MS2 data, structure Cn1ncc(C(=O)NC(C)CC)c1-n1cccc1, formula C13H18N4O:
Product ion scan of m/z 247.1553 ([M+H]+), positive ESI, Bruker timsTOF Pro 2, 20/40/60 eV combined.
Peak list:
tall, > 30 % | 174.0671 [C9H8N3O+]
medium, 5–30 % | 92.0501,103.0423,119.0612
short, ≤ 5 % | 93.0451 [C5H5N2+],104.0497,105.0464,159.0432 [C8H5N3O+]
